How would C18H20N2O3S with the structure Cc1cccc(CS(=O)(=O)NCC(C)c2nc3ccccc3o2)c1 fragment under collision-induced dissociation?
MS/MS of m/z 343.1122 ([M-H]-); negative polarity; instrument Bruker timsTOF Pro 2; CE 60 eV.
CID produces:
m/e        rel. int.  assignment
146.061    100        C9H8NO-
118.029    70         C7H4NO-
93.035     39
144.045    25         C9H6NO-
107.037    24
131.037    8          C8H5NO-
92.026     5
118.066    5          C8H8N-
CCS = 187.5
